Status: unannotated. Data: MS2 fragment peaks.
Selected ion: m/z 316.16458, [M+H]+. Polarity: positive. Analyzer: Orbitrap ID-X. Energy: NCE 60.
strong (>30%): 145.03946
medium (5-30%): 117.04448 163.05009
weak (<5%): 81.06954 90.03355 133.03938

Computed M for [M+H]+: 316.16458 - 1.0073 = 315.1573
The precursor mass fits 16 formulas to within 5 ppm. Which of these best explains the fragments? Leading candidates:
C11H22N7O2P +0.1 ppm, 21%
C10H18FN9O2 +1.8 ppm, 21%
C15H23F2N3S -2.4 ppm, 14%
C17H21N3O3 -3.1 ppm, 100%
C15H20F3N3O +4.6 ppm, 15%
Most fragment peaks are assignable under C17H21N3O3, so it is kept (-3.1 ppm, RDBE 9).
Fragments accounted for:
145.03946 C8H5N2O+, loss of C9H17NO2
117.04448 C7H5N2+, loss of C10H17NO3
Fragment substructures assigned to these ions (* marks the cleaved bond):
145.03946 *C(=O)c1ccc2cccnn12
117.04448 *c1ccc2cccnn12
Assigned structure O=C(c1ccc2cccnn12)N1CCOC2(CCOCC2)CC1; molecular formula C17H21N3O3.
